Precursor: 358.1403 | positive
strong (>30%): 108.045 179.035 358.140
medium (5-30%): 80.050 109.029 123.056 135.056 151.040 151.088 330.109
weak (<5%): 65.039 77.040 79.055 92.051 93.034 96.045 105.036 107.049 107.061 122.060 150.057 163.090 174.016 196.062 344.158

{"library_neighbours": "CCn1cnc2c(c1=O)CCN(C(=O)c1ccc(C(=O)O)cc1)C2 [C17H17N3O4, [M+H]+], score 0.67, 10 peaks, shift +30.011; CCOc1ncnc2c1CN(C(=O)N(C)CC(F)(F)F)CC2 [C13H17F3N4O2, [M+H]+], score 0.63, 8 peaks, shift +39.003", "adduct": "[M+H]+", "formula": "C18H19N3O5", "fragments": "330.109 C16H16N3O5+, 179.035 C9H7O4+, 151.088 C8H11N2O+, 123.056 C6H7N2O+, 108.045 C6H6NO+", "groups": "carboxylic acid; amide; benzene ring; pyrimidine", "smiles": "C1c2c(ncnc2OCC)CCN1C(=O)c1cccc(OCC(=O)O)c1", "instrument": "Bruker timsTOF Pro 2", "collision_energy": "20/40/60 eV combined", "ccs": "180.2"}
